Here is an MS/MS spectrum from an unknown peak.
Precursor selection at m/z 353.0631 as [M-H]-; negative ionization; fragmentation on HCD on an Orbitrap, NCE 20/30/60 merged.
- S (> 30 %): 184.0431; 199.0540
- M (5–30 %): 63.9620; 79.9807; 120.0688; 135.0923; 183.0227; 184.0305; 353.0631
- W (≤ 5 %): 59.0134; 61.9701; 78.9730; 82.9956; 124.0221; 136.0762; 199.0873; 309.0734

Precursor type [M-H]-; M(neutral) = 353.0631 + 1.0073 = 354.0704 Da.
Candidate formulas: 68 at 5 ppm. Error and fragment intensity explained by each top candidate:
C15H18N2O4S2 -1.2 ppm, 100%
C10H19ClN6O2S2 +1.2 ppm, 100%
C9H19N6O3PS2 +1.7 ppm, 100%
C12H16F2N2O6S +1.9 ppm, 99%
C13H12F2N6O2S -1.9 ppm, 100%
Parsimony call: C15H18N2O4S2 (-1.2 ppm, RDBE 8) beats C10H19ClN6O2S2, which covers the fragments equally but needs more heteroatom kinds.
Fragment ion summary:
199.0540 C8H11N2O2S-, loss of C7H6O2S
184.0431 C8H10NO2S-, loss of C7H7NO2S
184.0305 C7H8N2O2S-, loss of C8H9O2S
183.0227 C7H7N2O2S-, loss of C8H10O2S
79.9807 H2NO2S-, loss of C15H15NO2S
63.9620 O2S-, loss of C15H17N2O2S
61.9701 NOS-, loss of C15H17NO3S
ID: CN(C)c1cccc(S(=O)(=O)NC(CC(=O)O)c2cccs2)c1  FORMULA: C15H18N2O4S2
